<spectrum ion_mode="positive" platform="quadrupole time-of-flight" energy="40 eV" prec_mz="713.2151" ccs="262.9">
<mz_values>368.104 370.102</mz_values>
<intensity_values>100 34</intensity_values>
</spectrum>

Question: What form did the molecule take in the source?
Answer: [2M+Na]+
Question: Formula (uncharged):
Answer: C19H20ClNO3
